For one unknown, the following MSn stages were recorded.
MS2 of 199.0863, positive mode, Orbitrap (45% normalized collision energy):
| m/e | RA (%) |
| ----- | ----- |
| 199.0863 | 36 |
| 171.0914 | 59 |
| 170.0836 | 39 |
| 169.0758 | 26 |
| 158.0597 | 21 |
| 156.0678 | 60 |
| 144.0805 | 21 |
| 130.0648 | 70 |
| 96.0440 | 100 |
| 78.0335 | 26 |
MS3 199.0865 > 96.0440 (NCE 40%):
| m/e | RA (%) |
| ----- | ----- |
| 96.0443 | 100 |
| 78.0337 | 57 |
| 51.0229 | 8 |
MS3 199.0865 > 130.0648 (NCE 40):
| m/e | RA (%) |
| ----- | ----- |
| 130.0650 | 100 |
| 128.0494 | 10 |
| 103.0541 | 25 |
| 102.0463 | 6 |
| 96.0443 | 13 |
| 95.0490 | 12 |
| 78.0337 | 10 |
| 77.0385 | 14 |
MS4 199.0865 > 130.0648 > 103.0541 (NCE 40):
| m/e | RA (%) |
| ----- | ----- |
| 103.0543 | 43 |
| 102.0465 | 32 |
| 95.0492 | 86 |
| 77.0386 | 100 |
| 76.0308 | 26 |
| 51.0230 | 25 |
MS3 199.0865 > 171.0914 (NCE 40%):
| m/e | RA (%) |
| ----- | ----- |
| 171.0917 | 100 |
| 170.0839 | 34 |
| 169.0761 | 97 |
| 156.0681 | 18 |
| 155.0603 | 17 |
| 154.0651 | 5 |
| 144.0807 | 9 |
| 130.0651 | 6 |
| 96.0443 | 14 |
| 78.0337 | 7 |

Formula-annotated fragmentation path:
C12H11N2O+ -(C7H5N)-> C5H6NO+
C12H11N2O+ -(CO)-> C11H11N2+
Question: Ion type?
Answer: [M+H-H2O]+
Question: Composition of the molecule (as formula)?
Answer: C12H12N2O2
Question: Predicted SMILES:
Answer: Cc1cc(C(=O)O)c(C)n1-c1ccccn1
